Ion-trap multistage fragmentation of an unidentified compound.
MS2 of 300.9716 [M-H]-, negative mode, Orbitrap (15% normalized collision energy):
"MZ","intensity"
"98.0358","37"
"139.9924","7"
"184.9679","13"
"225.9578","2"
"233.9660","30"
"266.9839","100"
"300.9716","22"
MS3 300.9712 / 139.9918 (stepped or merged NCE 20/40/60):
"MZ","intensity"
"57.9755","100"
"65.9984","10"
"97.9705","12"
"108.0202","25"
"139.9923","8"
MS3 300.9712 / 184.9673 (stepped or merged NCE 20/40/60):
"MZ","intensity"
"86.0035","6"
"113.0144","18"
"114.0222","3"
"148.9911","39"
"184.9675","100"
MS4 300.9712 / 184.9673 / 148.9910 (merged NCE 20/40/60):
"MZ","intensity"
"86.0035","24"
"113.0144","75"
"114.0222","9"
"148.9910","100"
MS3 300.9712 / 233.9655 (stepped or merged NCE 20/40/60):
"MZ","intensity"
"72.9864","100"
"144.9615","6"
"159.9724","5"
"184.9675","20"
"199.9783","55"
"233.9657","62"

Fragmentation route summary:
C10H7Cl2N4OS-, minus C6H5Cl2N gives C4H2N3OS-
C10H7Cl2N4OS-, minus C3HNO gives C7H6Cl2N3S-
formula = C10H8Cl2N4OS
smiles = N#CCC(=O)NNC(=S)Nc1ccc(Cl)c(Cl)c1
name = iKIX1
